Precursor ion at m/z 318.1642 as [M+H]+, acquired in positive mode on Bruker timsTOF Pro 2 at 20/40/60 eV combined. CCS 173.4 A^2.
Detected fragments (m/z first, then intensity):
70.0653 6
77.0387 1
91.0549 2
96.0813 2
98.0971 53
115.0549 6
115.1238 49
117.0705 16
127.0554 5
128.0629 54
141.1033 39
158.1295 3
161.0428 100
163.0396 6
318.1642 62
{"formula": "C17H23N3OS", "smiles": "CC(NC(=O)NC1CCN(C)CC1)c1csc2ccccc12"}
